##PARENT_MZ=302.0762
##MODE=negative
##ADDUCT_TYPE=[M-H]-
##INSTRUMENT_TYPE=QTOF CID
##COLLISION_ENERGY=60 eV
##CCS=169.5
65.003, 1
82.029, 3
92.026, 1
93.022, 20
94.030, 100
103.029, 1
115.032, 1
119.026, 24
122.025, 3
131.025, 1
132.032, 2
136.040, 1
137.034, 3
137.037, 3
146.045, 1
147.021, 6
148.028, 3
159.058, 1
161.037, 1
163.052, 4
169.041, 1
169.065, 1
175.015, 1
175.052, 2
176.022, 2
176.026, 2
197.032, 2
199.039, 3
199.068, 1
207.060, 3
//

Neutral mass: 303.0831. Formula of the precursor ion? C12H11F3N3O3-. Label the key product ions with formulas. 163.052 C8H7N2O2-; 148.028 C7H4N2O2-; 119.026 C6H3N2O-; 94.030 C5H4NO-; 93.022 C5H3NO-. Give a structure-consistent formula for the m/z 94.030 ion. C5H4NO-. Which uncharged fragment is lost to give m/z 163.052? C4H4F3NO. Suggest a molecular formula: C12H12F3N3O3. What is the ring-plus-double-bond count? 7. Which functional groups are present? amide, lactam, pyridine, trifluoromethyl. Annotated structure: O=C(NC1CCN(CC(F)(F)F)C1=O)c1cncc(O)c1.
